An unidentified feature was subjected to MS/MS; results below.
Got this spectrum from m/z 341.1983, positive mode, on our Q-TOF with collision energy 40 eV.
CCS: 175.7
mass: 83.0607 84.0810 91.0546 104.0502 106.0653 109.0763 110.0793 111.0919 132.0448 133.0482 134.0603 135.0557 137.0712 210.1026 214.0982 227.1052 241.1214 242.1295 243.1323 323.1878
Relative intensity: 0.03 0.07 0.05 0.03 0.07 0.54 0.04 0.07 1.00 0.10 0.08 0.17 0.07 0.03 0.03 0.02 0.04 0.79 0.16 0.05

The [M+H]+ assignment implies a neutral mass of 341.1983 - 1.0073 = 340.1910 Da.
Mass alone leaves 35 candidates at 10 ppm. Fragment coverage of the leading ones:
C16H25FN4O3 -0.1 ppm, 62%
C17H29N2O3P -1.6 ppm, 63%
C19H24N4O2 +3.2 ppm, 89%
C12H21FN10O +7.8 ppm, 87%
Looks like C19H24N4O2 is the answer: fragments fit, +3.2 ppm, RDBE 10.
Can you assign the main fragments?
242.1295 C14H16N3O+, loss of C5H9NO
137.0712 C7H9N2O+, loss of C12H16N2O
135.0557 C7H7N2O+, loss of C12H18N2O
134.0603 C8H8NO+, loss of C11H17N3O
132.0448 C8H6NO+, loss of C11H19N3O
111.0919 C6H11N2+, loss of C13H14N2O2
109.0763 C6H9N2+, loss of C13H16N2O2
106.0653 C7H8N+, loss of C12H17N3O2
84.0810 C5H10N+, loss of C14H15N3O2; tetrahydropyridinium (piperidine type)
Structural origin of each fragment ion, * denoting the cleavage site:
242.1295 *Cc1cccc(NC(=O)c2cc(CC)nn2C)c1
137.0712 *C(=O)c1cc(CC)nn1C
135.0557 *C(=O)c1cc(CC)nn1C
134.0603 *Cc1cccc(NC(*)=O)c1
In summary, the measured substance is CCc1cc(C(=O)Nc2cccc(CN3CCCCC3=O)c2)n(C)n1, of composition C19H24N4O2.
